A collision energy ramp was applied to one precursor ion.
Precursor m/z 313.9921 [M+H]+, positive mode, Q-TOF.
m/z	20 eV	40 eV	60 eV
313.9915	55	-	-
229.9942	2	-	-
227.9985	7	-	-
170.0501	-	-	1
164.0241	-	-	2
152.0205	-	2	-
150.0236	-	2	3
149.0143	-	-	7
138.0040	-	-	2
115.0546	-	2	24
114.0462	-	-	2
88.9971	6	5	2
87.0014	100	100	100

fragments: 115.0546 C9H7+; 87.0014 C2H3N2S+
formula: C12H9Cl2N3OS
smiles: O=C(NC1(c2ccc(Cl)c(Cl)c2)CC1)c1cnns1
